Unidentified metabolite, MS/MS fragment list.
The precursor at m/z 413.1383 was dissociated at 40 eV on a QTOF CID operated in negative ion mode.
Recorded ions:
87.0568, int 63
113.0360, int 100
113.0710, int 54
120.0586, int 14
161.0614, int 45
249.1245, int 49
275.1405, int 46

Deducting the [M+HCOO]- adduct from the precursor gives 413.1383 - 44.9982 = 368.1401 Da.
Formula: C17H24N2O5S, -1.3 ppm, RDBE 7 (one of 100 candidates at 10 ppm).
Product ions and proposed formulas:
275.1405 C15H19N2O3-, loss of C3H6O4S
249.1245 C13H17N2O3-, loss of C5H8O4S
161.0614 C10H9O2-, loss of C8H16N2O5S
120.0586 C8H8O-, loss of C10H17N2O6S
113.0710 C5H9N2O-, loss of C13H16O6S
113.0360 C4H5N2O2-, loss of C14H20O5S
87.0568 C3H7N2O-, loss of C15H18O6S
Proposed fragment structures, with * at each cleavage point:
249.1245 *N(*)C(=O)C(C)NC(=O)Cc1cc(C)ccc1OC
161.0614 *C(=O)Cc1cc(C)ccc1OC
120.0586 *c1cc(C)ccc1OC
Compound: COc1ccc(C)cc1CC(=O)NC(C)C(=O)N1CCS(=O)(=O)CC1; Formula: C17H24N2O5S
